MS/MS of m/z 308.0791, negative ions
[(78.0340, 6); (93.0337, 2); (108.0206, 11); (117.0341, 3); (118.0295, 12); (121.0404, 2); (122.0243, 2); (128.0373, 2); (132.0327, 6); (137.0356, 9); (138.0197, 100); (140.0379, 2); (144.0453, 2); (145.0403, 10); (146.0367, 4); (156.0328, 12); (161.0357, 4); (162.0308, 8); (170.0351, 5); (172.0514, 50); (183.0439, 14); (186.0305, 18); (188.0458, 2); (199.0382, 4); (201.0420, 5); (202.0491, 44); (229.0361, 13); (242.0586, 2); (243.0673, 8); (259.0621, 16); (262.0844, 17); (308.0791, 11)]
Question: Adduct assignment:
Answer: [M-H]-
Question: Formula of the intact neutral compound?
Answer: C15H11N5O3
Question: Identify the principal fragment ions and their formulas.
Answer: 262.0844 C15H10N4O-; 243.0673 C15H7N4-; 229.0361 C10H5N4O3-; 186.0305 C9H4N3O2-; 172.0514 C9H6N3O-; 170.0351 C9H4N3O-; 108.0206 C4H2N3O-; 78.0340 C5H4N-
Question: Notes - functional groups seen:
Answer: amide, nitro, benzene ring, pyridine, pyrazole
Question: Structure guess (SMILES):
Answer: O=C(Nc1ccnn1-c1ccc([N+](=O)[O-])cc1)c1cccnc1
Question: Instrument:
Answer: Bruker timsTOF Pro 2
Question: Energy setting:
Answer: 40 eV
Question: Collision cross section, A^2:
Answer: 178.3
